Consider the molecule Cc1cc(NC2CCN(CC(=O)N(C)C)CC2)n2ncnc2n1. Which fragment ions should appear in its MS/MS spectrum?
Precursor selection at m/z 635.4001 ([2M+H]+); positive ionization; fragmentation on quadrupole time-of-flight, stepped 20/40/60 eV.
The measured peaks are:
masses = np.array([96.082,167.118,169.133,318.204])
heights = np.array([100,33,188,1000])
annotation = ["C6H10N+","C9H15N2O+","C9H17N2O+","C15H24N7O+"]
Collision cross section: 238.8
